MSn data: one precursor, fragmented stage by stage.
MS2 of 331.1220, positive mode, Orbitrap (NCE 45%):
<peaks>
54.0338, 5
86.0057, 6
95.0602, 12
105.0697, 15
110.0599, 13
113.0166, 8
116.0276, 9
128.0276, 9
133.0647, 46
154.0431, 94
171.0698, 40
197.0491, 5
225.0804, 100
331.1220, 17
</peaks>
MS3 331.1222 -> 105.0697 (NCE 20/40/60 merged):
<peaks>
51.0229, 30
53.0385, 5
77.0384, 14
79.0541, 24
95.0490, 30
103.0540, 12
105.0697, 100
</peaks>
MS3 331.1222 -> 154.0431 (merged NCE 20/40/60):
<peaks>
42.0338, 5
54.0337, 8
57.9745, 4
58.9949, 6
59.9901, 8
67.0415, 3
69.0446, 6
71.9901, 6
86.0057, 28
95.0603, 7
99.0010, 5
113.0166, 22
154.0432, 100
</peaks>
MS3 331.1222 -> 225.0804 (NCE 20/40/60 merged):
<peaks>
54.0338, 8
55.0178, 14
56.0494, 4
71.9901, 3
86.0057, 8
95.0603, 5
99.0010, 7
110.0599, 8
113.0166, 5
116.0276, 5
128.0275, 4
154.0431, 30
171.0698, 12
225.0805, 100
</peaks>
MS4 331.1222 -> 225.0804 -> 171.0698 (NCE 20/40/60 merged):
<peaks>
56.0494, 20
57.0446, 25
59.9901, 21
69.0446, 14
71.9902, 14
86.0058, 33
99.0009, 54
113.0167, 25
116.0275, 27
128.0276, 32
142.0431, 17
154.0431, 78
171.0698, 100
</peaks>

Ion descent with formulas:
C16H19N4O2S+ -(C8H10N4O2S)-> C8H9+
C16H19N4O2S+ -(C10H11NO2)-> C6H8N3S+
C16H19N4O2S+ -(C7H6O)-> C9H13N4OS+ -(C3H2O)-> C6H11N4S+
{"adduct": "[M+H]+", "formula": "C16H18N4O2S", "smiles": "Cc1nnc(N2CC(NC(=O)C3CCc4ccccc4O3)C2)s1"}
